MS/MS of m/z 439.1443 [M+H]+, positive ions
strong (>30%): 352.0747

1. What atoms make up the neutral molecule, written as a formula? C22H22N4O4S
2. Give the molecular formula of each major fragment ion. 352.0747 C18H14N3O3S+
3. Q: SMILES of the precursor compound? O=C1Nc2ccc(CN3C(=O)CSC3=O)cc2C1=Cc1cc(CN2CCOCC2)c[nH]1
4. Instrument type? Orbitrap ID-X
5. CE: NCE 20
